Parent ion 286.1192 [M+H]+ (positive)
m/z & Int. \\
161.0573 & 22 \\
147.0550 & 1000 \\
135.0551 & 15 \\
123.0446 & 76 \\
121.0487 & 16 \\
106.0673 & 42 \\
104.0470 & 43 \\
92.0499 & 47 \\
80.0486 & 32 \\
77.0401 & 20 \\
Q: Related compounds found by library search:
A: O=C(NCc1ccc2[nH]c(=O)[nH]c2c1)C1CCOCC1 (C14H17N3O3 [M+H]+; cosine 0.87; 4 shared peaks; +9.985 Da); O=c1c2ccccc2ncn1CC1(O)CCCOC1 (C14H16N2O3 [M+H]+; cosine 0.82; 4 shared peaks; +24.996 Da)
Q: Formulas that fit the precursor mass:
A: C8H21ClN5O2P (-0.8 ppm), C7H17ClFN7O2 (+1.0 ppm), C15H15N3O3 (+2.0 ppm), C12H19N3O3S (-9.8 ppm); 29 CHNOPSFCl formulas within 10 ppm
Q: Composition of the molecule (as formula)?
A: C15H15N3O3
Q: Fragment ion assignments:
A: 147.0550 C8H7N2O+; 123.0446 C7H7O2+; 92.0499 C6H6N+; 80.0486 C5H6N+
Q: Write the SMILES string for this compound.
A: CCc1ccc(C(=O)NCc2ccc3[nH]c(=O)[nH]c3c2)o1
Q: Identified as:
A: 5-ethyl-N-[(2-oxo-2,3-dihydro-1H-1,3-benzodiazol-5-yl)methyl]furan-2-carboxamide
Q: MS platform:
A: Bruker timsTOF Pro 2
Q: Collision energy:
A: 20/40/60 eV combined
Q: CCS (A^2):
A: 248.6
